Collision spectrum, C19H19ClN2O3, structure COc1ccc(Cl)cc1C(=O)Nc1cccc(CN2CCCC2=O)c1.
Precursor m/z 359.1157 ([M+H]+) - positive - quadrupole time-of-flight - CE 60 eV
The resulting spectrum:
77.039 = 0.580 "C6H5+"
111.000 = 0.445 "C6H4Cl+"
125.987 = 0.452 "C6H3ClO+"
132.045 = 0.769 "C8H6NO+"
169.005 = 1.000 "C8H6ClO2+"
196.076 = 0.733 "C13H10NO+"
224.071 = 0.449 "C14H10NO2+"
Ion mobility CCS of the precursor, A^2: 184.4
